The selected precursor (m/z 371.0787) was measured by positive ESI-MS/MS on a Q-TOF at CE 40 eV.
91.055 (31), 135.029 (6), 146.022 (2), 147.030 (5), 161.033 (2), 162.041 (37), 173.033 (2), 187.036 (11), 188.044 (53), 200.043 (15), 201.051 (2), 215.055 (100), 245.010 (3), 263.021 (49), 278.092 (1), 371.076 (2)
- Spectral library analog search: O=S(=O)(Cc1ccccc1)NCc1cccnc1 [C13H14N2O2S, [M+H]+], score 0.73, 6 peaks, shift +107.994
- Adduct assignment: [M+H]+
- Which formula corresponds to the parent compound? C15H13F3N4O2S
- State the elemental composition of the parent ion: C15H14F3N4O2S+
- Major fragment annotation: 263.021 C8H6F3N4OS+; 215.055 C8H6F3N4+; 200.043 C8H5F3N3+; 188.044 C7H5F3N3+; 91.055 C7H7+
- Molecule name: 1-phenyl-N-{[6-(trifluoromethyl)-[1,2,4]triazolo[4,3-a]pyridin-3-yl]methyl}methanesulfonamide
- Putative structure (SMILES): O=S(=O)(Cc1ccccc1)NCc1nnc2ccc(C(F)(F)F)cn12
